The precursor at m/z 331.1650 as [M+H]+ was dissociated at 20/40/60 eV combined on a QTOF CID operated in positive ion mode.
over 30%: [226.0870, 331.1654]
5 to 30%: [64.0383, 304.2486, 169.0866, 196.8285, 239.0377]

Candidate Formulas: C18H22N2O4 (-0.7 ppm), C21H21F3 (-5.5 ppm), C15H29ClF2OS (-5.6 ppm); 47 CHNOPSFCl formulas within 10 ppm
Formula: C18H22N2O4
Precursor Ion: C18H23N2O4+
Fragments: 226.0870 C14H12NO2+
Smiles: O=C(NCCOc1ccc2ccccc2c1)N1CCOC(CO)C1
